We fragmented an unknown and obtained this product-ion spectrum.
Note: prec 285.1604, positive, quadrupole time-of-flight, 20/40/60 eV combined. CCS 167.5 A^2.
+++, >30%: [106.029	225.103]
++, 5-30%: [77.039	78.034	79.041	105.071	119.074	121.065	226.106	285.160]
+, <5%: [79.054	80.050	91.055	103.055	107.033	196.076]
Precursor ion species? [M+H]+. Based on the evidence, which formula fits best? C17H20N2O2. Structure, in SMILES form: CC(C)OCc1cccc(CNC(=O)c2ccncc2)c1.
